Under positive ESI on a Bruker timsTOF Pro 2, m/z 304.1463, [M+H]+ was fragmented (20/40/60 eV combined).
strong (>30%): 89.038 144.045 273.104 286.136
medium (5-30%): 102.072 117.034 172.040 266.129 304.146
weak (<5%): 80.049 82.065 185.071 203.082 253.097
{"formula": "C16H18FN3O2", "smiles": "c1ccc2c(=O)[nH]c(C(=O)N3CC(F)CC3CNC)cc2c1"}
